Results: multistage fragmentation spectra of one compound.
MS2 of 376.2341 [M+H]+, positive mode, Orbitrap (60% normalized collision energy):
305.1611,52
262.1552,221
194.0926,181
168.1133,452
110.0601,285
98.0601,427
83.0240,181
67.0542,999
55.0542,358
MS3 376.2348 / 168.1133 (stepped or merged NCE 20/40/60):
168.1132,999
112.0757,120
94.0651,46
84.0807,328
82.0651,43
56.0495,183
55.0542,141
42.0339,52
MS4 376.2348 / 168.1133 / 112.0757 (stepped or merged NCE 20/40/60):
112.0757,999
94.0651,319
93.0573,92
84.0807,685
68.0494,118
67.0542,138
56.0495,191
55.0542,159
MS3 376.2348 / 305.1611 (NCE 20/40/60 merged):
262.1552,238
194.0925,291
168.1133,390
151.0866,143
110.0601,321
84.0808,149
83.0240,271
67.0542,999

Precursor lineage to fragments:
C19H30N5O3+, minus C11H16N2O2 gives C8H14N3O+, minus C2H4N2 gives C6H10NO+
C19H30N5O3+, minus C4H9N gives C15H21N4O3+
FORMULA	C19H29N5O3
SMILES	Cc1noc(C2CCN(C(=O)C3CCN(C(=O)N4CCCC4)CC3)CC2)n1
